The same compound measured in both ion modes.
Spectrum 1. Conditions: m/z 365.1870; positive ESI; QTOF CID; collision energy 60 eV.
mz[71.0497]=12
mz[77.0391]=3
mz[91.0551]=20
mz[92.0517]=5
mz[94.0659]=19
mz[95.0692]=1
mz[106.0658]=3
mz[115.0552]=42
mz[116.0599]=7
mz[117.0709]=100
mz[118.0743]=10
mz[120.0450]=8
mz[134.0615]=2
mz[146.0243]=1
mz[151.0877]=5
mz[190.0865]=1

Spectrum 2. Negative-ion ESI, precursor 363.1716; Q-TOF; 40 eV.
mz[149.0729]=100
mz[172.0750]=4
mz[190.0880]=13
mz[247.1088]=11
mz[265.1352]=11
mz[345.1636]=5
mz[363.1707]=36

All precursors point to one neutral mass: 364.1797 from 365.1870 as [M+H]+, 364.1789 from 363.1716 as [M-H]-.
Formula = C22H24N2O3
Fragments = from the [M-H]- precursor, 345.1636 C22H21N2O2-, 265.1352 C17H17N2O-, 247.1088 C13H15N2O3-, 190.0880 C11H12NO2-, 149.0729 C8H9N2O-
Smiles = CN(C(=O)c1cccc(NC(=O)C2CCCO2)c1)C1CCc2ccccc21
Name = N-{3-[(2,3-dihydro-1H-inden-1-yl)(methyl)carbamoyl]phenyl}oxolane-2-carboxamide
